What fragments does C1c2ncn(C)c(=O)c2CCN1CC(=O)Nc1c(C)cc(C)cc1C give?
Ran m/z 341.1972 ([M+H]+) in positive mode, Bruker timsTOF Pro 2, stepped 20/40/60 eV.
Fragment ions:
BEGIN PEAKS
- 65.039(0.03)
- 80.050(0.03) (C5H6N+)
- 92.050(0.11)
- 108.045(0.03) (C6H6NO+)
- 121.077(0.03) (C7H9N2+)
- 137.071(0.05) (C7H9N2O+)
- 149.071(0.16) (C8H9N2O+)
- 151.086(0.03) (C8H11N2O+)
- 178.098(1.00) (C9H12N3O+)
- 341.198(0.24) (C19H25N4O2+)
END PEAKS
Ion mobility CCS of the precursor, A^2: 187.0
